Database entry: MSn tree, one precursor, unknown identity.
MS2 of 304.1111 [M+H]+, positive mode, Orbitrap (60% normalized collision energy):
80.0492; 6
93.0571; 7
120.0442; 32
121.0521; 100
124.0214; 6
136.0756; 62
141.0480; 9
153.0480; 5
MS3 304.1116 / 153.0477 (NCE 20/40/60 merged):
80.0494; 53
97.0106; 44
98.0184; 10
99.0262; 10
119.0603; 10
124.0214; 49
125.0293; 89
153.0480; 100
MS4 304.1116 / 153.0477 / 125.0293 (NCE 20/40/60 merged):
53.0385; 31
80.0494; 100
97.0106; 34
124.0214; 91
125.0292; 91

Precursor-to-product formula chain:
C15H18N3O2S+, minus C8H9NO2 gives C7H9N2S+, minus CH2N gives C6H7NS+
FORMULA: C15H17N3O2S
SMILES: COc1ccccc1NCC(=O)NN=Cc1sccc1C
